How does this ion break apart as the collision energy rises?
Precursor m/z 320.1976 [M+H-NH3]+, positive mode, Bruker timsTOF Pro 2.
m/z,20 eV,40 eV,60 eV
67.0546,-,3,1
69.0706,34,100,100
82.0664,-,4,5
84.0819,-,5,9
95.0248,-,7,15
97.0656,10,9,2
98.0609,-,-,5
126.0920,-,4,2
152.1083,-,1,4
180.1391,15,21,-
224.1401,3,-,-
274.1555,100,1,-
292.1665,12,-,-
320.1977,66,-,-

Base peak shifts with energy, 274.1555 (C15H20N3O2+) first, then 69.0706 (C5H9+) at the top of the ramp.
{"formula": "C17H28N4O3", "smiles": "CNC(=O)C1(COC)CCCN1C(=O)c1cn(C)nc1C(C)(C)C", "name": "1-(3-tert-butyl-1-methyl-1H-pyrazole-4-carbonyl)-2-(methoxymethyl)-N-methylpyrrolidine-2-carboxamide"}
